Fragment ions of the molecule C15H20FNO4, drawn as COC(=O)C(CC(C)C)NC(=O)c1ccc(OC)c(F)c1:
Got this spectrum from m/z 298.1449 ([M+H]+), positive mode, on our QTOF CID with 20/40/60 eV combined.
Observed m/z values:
mz = { 153.035, 95.030, 125.041, 77.039, 110.017, 238.124, 75.023, 97.045 };
intensity = { 100, 15, 12, 8, 8, 3, 3, 3 };
Collision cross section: 168.6
